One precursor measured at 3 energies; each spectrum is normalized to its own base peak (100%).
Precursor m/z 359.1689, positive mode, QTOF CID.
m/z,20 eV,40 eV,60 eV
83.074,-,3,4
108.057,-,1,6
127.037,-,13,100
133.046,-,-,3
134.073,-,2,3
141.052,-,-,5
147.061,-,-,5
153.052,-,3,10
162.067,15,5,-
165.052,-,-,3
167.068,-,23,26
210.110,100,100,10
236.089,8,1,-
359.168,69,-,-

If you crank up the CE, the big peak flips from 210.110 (C12H14F2N+) to 127.037 (C7H5F2+).
1. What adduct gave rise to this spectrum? [M+H]+
2. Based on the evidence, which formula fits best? C19H20F2N4O
3. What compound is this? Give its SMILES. Cn1cc(-c2cc(CN3CCCC(c4cc(F)ccc4F)C3)on2)cn1
4. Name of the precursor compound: 3-(2,5-difluorophenyl)-1-{[3-(1-methyl-1H-pyrazol-4-yl)-1,2-oxazol-5-yl]methyl}piperidine
